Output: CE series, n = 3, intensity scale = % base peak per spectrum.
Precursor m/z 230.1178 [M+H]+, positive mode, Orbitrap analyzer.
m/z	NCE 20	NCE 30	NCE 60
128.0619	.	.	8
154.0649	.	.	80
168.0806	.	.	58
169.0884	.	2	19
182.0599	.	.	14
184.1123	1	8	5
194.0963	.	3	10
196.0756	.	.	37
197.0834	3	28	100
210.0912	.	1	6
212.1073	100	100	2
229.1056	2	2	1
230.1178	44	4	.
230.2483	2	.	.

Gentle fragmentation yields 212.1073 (C14H14NO+) as the main ion, while stronger fragmentation makes 197.0834 (C13H11NO+) the main ion.
{"fragments": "212.1073 C14H14NO+; 197.0834 C13H11NO+; 196.0756 C13H10NO+; 194.0963 C14H12N+; 182.0599 C12H8NO+; 169.0884 C12H11N+; 168.0806 C12H10N+; 154.0649 C11H8N+", "formula": "C14H15NO2", "smiles": "C(=O)(O)c1cc(C)ccc1-n1c(C)ccc1C", "name": "2-(2,5-dimethyl-1H-pyrrol-1-yl)-5-methylbenzoic acid"}
